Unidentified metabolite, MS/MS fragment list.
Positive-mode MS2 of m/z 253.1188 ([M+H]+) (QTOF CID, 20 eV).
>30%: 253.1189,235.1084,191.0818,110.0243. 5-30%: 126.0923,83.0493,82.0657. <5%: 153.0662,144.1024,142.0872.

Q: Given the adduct [M+H]+, what is the neutral mass? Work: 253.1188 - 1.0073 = 252.1115 Da.
15 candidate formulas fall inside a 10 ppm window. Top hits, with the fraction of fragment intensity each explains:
C12H16N2O4 +2.0 ppm, 100%
C7H17ClN6O2 +5.4 ppm, 65%
C10H13FN6O -7.8 ppm, 42%
Fragment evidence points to C12H16N2O4; deviation +2.0 ppm, 6 rings plus double bonds.
Top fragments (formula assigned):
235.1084 C12H15N2O3+, loss of water (H2O)
191.0818 C10H11N2O2+, loss of C2H6O2
126.0923 C7H12NO+, loss of C5H5NO3
110.0243 C5H4NO2+, loss of C7H13NO2
83.0493 C5H7O+, loss of C7H10N2O3
Each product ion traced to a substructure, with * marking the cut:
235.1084 *C(=O)CC1CCN(C(=O)c2ncoc2C)CC1
191.0818 *C1CCN(C(=O)c2ncoc2C)CC1
110.0243 *C(=O)c1ncoc1C
Confirmed: C1CN(C(=O)c2ncoc2C)CCC1CC(=O)O (C12H16N2O4).
